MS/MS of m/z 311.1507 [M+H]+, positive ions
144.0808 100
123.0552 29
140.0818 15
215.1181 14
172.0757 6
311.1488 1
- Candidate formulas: C17H18N4O2 (+1.4 ppm), C11H24Cl2N6 (-1.7 ppm), C9H22N6O4S (+3.5 ppm), C16H23ClN2O2 (-4.5 ppm); 16 CHNOPSFCl formulas within 5 ppm
- What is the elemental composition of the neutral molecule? C17H18N4O2
- Peak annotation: 144.0808 C10H10N+, 140.0818 C6H10N3O+, 123.0552 C6H7N2O+
- How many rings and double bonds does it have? 11
- Elucidated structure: Cn1cc(CC(=O)NCCn2ncccc2=O)c2ccccc21
- Instrument: Orbitrap ID-X
- Which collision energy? NCE 30%
